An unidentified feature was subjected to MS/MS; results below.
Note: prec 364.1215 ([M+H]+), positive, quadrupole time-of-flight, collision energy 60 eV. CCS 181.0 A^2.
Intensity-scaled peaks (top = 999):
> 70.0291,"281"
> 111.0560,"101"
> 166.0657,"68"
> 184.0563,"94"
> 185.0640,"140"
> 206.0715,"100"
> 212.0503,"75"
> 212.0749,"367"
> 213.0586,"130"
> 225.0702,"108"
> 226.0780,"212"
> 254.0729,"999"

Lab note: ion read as [M+H]+, so M = 364.1215 - 1.0073 = 363.1142 Da.
The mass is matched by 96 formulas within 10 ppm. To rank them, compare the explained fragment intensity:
C11H21N7O3S2 -1.4 ppm, 100%
C11H16ClF2N9O +2.2 ppm, 100%
C10H16F2N9O2P +2.6 ppm, 100%
C19H14FN5O2 +2.9 ppm, 100%
C19H17N5OS -3.2 ppm, 100%
Fragment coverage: C19H14FN5O2 equals C11H21N7O3S2. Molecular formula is C19H14FN5O2 (+2.9 ppm, RDBE 15).
The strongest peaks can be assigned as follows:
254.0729 C14H9FN3O+, loss of C5H6N2O
226.0780 C13H9FN3+, loss of C6H6N2O2
212.0749 C13H9FN2+, loss of C6H6N3O2
206.0715 C13H8N3+, loss of C6H7FN2O2
With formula C19H14FN5O2, the structure that explains the spectrum is COc1cc(C(=O)Nc2nc3ccccc3n2-c2ccccc2F)ncn1.
Some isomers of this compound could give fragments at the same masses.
